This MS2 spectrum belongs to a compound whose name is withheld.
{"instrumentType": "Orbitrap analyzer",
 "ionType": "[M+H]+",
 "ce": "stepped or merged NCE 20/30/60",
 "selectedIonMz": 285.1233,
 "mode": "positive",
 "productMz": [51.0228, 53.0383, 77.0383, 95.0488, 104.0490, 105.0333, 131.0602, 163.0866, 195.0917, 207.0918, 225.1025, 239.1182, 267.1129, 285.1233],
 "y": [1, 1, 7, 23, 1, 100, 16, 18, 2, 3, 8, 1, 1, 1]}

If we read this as [M+H]+, the neutral should be 285.1233 - 1.0073 = 284.1160 Da.
Note: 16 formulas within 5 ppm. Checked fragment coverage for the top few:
C16H16N2O3 -0.2 ppm, 100%
C11H17ClN6O +2.8 ppm, 96%
C10H17N6O2P +3.4 ppm, 98%
Fragments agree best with C16H16N2O3, which has 10 rings plus double bonds and a -0.2 ppm error.
Major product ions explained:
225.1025 C14H13N2O+, loss of C2H4O2
207.0918 C14H11N2+, loss of C2H6O3
163.0866 C9H11N2O+, loss of C7H6O2
131.0602 C8H7N2+, loss of C8H10O3
105.0333 C7H5O+, loss of C9H12N2O2; benzoyl
77.0383 C6H5+, loss of C10H12N2O3; phenyl
Give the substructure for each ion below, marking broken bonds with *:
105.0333 *C(=O)c1ccccc1
77.0383 *c1ccccc1
All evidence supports C16H16N2O3 with the connectivity COCC(=O)Nc1ccccc1NC(=O)c1ccccc1.
